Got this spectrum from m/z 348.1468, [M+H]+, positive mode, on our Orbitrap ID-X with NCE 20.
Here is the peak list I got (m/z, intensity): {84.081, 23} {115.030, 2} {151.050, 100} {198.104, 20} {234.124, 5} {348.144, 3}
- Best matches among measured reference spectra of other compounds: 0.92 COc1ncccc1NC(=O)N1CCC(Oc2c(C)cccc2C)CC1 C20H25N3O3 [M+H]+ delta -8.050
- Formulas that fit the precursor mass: C16H18FN5O3 (+0.4 ppm), C9H26N5O5PS (+0.9 ppm), C15H22FNO7 (+4.3 ppm); 31 CHNOPSFCl formulas within 5 ppm
- What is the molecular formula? C16H18FN5O3
- Note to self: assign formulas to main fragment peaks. 234.124 C12H16N3O2+; 198.104 C9H13FN3O+; 151.050 C7H7N2O2+; 84.081 C5H10N+
- Which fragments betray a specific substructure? 84.081 = tetrahydropyridinium (piperidine type)
- Which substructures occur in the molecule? amide; piperidine; pyrimidine; aryl fluoride
- Tentative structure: Cc1cc(=O)n(CC(=O)N2CCC(Oc3ncc(F)cn3)CC2)cn1
